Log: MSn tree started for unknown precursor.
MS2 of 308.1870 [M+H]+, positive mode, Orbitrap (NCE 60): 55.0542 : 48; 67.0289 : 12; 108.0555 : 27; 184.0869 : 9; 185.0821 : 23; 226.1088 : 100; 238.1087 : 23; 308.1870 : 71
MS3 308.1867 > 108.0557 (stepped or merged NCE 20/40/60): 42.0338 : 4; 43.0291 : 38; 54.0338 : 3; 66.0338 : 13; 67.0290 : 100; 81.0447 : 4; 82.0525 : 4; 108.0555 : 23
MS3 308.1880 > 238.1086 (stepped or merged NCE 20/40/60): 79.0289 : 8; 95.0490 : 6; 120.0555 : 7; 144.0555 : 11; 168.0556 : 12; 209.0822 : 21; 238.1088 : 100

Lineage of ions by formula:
C18H22N5+ -(C5H10)-> C13H12N5+
1. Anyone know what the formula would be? C18H21N5
2. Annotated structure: Cc1cc(N2CCCCC2C)n2nc(-c3ccccc3)nc2n1
3. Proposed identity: 2-METHYL-1-{5-METHYL-2-PHENYL-[1,2,4]TRIAZOLO[1,5-A]PYRIMIDIN-7-YL}PIPERIDINE
